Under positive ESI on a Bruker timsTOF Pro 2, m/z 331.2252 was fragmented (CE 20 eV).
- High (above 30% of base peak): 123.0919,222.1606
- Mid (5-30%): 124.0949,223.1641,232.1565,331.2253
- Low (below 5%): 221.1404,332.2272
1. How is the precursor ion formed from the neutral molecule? [M+H]+
2. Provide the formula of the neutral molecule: C17H26N6O
3. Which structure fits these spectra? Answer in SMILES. CCc1nn(C)cc1CN1CC(OC)CC1c1nnc2n1CCC2
